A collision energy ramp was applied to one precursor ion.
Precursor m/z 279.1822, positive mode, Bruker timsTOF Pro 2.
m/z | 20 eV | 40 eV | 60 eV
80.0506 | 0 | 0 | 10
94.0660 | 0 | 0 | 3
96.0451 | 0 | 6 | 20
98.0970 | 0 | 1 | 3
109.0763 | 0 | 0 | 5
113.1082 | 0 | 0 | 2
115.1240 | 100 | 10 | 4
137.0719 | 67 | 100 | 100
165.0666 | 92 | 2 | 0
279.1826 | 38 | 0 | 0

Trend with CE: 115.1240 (C6H15N2+) dominant early, 137.0719 (C7H9N2O+) dominant late.
Selected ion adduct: [M+H]+. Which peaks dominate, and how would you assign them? 165.0666 C8H9N2O2+, 137.0719 C7H9N2O+, 115.1240 C6H15N2+, 96.0451 C5H6NO+, 80.0506 C5H6N+. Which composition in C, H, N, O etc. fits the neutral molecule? C14H22N4O2. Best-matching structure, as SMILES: Cc1nc(C)c(CC(=O)N2CCN(C)CC2C)c(=O)[nH]1.
